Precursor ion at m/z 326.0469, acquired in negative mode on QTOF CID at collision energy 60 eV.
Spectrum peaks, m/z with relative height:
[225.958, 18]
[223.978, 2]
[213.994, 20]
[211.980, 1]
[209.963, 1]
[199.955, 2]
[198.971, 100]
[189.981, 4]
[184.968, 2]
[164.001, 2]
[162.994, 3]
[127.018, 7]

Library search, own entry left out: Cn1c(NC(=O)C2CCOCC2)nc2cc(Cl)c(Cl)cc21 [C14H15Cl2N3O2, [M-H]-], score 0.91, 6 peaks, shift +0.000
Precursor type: [M-H]-
Formula: C14H15Cl2N3O2
Peak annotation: 225.958 C8H2Cl2N3O-, 213.994 C8H6Cl2N3-, 189.981 C8HClN3O-
Proposed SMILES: CC1CCOC1C(=O)Nc1nc2cc(Cl)c(Cl)cc2n1C
